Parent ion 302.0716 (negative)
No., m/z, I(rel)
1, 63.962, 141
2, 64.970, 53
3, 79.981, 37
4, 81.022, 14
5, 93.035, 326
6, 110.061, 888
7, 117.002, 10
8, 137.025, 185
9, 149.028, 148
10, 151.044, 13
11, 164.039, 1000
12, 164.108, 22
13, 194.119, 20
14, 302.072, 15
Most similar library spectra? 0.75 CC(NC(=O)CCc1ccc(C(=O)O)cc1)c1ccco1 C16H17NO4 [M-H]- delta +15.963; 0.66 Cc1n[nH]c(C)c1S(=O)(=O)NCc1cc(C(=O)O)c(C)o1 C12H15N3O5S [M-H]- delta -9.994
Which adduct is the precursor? [M-H]-
Calculate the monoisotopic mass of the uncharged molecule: 303.0777
Formula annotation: C12H17NO6S
Elemental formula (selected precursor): C12H16NO6S-
Determine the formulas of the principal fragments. 164.039 C5H10NO3S-, 149.028 C5H9O3S-, 137.025 C7H5O3-, 110.061 C6H8NO-, 93.035 C6H5O-
How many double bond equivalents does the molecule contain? 5
Deduced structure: O1CCCC1CS(=O)(=O)NCc1cc(C(=O)O)c(C)o1
Instrument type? Orbitrap ID-X
Energy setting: 30% (normalized)
